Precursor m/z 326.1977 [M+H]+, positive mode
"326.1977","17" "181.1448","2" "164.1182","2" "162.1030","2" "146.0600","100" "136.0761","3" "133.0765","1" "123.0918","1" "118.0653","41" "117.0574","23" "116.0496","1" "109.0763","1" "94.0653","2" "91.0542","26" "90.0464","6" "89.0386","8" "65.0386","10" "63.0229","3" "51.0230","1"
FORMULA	C18H23N5O
GROUPS	amide; tertiary amine; aniline nitrogen; benzene ring; pyrrolidine; imidazole
SMILES	CN1CC(NC(=O)c2ccc3c(c2)CCN3)C(c2cncn2C)C1
INSTRUMENT	Orbitrap ID-X, MSn scans merged into one pseudo-MS2
COLLISION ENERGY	merged NCE 20/30/40/60
